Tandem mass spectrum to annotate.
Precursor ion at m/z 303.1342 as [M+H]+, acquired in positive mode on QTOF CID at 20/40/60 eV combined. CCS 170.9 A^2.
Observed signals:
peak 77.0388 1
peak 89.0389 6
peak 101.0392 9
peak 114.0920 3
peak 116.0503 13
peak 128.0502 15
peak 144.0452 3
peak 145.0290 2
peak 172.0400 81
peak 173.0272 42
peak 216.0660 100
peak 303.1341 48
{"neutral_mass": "302.1267", "precursor_ion": "C16H19N2O4+", "fragments": "216.0660 C12H10NO3+; 172.0400 C10H6NO2+; 144.0452 C9H6NO+; 101.0392 C8H5+", "neutral_losses": "C4H9NO (morpholine) to 216.0660", "formula": "C16H18N2O4", "rdbe": "9", "groups": "amide; tertiary amine; benzene ring; morpholine", "smiles": "C1CN(CCNC(=O)c2cc3ccccc3oc2=O)CCO1", "name": "N-[2-(morpholin-4-yl)ethyl]-2-oxo-2H-chromene-3-carboxamide"}
